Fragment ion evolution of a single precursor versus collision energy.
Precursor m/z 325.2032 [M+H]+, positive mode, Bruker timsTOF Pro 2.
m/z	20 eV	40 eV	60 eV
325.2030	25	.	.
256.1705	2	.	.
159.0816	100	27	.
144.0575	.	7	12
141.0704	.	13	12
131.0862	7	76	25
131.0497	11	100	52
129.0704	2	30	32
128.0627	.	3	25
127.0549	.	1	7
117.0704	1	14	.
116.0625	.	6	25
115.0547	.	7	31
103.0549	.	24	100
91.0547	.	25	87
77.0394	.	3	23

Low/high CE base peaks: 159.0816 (C11H11O+) / 103.0549 (C8H7+).
Question: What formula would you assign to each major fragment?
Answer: 159.0816 C11H11O+; 141.0704 C11H9+; 131.0862 C10H11+; 131.0497 C9H7O+; 129.0704 C10H9+; 128.0627 C10H8+; 117.0704 C9H9+; 116.0625 C9H8+
Question: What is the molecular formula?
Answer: C19H24N4O
Question: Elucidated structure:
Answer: O=C(c1ccccc1C1CCC1)N1CCCC(Cn2cncn2)C1
